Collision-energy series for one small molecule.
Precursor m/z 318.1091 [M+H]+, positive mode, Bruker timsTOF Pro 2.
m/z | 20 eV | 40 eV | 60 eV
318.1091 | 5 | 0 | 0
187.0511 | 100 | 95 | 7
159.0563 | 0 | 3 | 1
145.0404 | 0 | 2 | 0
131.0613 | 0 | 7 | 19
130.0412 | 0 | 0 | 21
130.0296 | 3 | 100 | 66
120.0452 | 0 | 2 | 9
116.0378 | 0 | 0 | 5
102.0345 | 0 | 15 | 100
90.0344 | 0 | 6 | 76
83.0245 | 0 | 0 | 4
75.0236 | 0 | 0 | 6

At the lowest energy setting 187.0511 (C10H7N2O2+) is the base peak; at the highest, 102.0345 (C7H4N+) is.
1. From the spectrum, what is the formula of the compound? C15H15N3O5
2. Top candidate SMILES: Cc1noc(-c2ccccc2C(=O)N2CCOC(C(=O)O)C2)n1
